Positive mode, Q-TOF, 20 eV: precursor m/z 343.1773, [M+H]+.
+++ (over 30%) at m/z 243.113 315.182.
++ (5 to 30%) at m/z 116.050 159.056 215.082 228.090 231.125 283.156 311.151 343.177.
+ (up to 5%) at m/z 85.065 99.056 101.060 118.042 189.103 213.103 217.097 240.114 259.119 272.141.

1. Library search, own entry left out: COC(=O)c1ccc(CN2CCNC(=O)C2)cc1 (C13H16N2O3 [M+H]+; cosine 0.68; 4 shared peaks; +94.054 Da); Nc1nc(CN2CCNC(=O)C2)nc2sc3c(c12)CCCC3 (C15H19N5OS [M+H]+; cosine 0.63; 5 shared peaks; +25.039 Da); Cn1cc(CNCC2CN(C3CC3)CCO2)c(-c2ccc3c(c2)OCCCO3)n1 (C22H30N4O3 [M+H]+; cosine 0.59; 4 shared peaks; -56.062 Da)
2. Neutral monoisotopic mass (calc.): 342.1692
3. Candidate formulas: C15H31FO3S2 (+0.5 ppm), C18H22N4O3 (+2.4 ppm), C18H30O2S2 (+3.8 ppm); 46 CHNOPSFCl formulas within 10 ppm
4. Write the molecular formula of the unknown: C18H22N4O3
5. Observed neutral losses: CO (carbon monoxide) to 315.182
6. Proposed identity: 4-({4-[3-(1-methoxycyclobutyl)-1,2,4-oxadiazol-5-yl]phenyl}methyl)piperazin-2-one
7. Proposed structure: COC1(c2noc(-c3ccc(CN4CCNC(=O)C4)cc3)n2)CCC1
